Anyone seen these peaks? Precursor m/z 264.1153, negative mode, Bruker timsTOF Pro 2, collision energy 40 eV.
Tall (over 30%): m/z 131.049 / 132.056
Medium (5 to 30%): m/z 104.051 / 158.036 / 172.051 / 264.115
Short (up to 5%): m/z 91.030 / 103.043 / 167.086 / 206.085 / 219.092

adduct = [M-H]-
formula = C16H15N3O
fragments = 158.036 C8H4N3O-; 132.056 C7H6N3-; 131.049 C9H7O-
smiles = O=C(CCc1ccccc1)Nc1cccc2cn[nH]c12
